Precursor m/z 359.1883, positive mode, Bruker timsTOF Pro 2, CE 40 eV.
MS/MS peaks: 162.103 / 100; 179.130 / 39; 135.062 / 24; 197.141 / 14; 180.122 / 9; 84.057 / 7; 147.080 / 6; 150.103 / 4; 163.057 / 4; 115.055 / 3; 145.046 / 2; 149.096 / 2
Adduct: [M+H]+
Neutral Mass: 358.1805
Precursor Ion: C19H24FN4O2+
Fragments: 180.122 C11H15FN+, 163.057 C10H8FO+, 162.103 C9H12N3+, 135.062 C9H8F+, 84.057 C3H6N3+
Formula: C19H23FN4O2
Rdbe: 10
Groups: amide, alcohol, benzene ring, aryl fluoride
Smiles: Cn1cnnc1C1CC(O)C(CNC(=O)CC=Cc2ccc(F)cc2)C1
